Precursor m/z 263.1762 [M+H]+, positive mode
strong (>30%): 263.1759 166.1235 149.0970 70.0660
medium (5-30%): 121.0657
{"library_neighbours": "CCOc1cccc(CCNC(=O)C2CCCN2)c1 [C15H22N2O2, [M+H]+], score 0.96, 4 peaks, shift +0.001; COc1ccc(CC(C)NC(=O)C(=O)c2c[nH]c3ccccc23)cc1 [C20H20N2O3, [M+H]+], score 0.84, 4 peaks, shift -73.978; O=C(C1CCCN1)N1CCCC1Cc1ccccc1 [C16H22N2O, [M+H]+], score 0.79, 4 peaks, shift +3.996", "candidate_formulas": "C8H22N8S (+0.4 ppm), C12H23FN2O3 (-1.3 ppm), C15H22N2O2 (+3.0 ppm), C13H27O3P (-3.3 ppm), C10H23ClN6 (+6.3 ppm); 8 CHNOPSFCl formulas within 10 ppm", "formula": "C15H22N2O2", "fragments": "166.1235 C10H16NO+, 149.0970 C10H13O+, 121.0657 C8H9O+, 70.0660 C4H8N+", "rdbe": "6", "smiles": "CC(Cc1cccc(OC)c1)NC(=O)C1CCCN1", "instrument": "Bruker timsTOF Pro 2", "collision_energy": "20 eV", "ccs": "159.3"}
